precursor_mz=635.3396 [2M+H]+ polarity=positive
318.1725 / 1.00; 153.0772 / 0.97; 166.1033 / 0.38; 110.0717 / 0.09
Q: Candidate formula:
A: C16H20FN5O
Q: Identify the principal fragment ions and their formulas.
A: 318.1725 C16H21FN5O+; 153.0772 C6H9N4O+; 110.0717 C5H8N3+
Q: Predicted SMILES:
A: CC(NC(=O)N1CCC(c2cccc(F)c2)C1)c1nncn1C
Q: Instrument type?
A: Bruker timsTOF Pro 2
Q: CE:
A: stepped 20/40/60 eV
Q: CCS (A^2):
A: 236.8
